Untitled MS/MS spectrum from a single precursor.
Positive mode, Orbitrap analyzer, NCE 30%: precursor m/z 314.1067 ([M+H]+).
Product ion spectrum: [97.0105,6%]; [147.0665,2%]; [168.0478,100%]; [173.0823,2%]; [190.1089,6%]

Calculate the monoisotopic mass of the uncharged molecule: 313.0997. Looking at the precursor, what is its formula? C15H16N5OS+. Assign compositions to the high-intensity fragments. 190.1089 C9H12N5+; 168.0478 C8H10NOS+; 97.0105 C5H5S+. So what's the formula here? C15H15N5OS. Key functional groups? amide; thiophene; pyrazole. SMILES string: O=C(Cc1ccsc1)NCCn1ccc(-c2cnccn2)n1.
